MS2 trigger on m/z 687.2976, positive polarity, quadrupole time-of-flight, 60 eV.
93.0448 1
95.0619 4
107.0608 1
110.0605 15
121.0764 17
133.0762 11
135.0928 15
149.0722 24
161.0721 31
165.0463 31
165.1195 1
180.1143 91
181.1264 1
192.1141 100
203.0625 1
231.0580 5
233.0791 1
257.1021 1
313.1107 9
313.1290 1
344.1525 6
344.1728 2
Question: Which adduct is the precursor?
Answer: [2M+H]+
Question: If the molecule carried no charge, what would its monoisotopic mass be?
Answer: 343.1445
Question: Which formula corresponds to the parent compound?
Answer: C17H18FN5O2
Question: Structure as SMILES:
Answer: CN1C(=O)CC(CNc2nc3cc(F)ccc3o2)C1c1cnn(C)c1
